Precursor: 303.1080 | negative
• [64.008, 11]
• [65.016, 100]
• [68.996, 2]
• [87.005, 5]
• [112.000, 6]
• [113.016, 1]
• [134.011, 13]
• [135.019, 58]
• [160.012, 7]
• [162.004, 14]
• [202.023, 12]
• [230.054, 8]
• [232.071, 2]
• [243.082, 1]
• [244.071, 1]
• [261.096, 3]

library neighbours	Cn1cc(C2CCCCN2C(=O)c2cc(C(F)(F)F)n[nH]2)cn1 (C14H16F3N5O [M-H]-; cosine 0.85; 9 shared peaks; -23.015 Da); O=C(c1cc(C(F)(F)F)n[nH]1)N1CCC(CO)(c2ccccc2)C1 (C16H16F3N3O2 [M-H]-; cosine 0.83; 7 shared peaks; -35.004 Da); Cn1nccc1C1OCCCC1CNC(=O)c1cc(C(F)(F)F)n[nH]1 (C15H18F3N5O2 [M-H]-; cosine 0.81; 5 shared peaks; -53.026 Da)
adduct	[M-H]-
candidate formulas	C12H15F3N4O2 (+1.9 ppm), C12H18F2N4OS (-5.5 ppm), C18H13FN4 (+9.4 ppm); 42 CHNOPSFCl formulas within 10 ppm
formula	C12H15F3N4O2
fragments	230.054 C9H7F3N3O-; 162.004 C5HF3N2O-; 160.012 C5HF3N3-; 135.019 C4H2F3N2-; 134.011 C4HF3N2-
groups	amide; pyrrolidine; pyrazole; trifluoromethyl
smiles	CC(=O)NCC1CCCN1C(=O)c1cc(C(F)(F)F)n[nH]1
instrument	Bruker timsTOF Pro 2
collision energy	60 eV
ccs	164.7
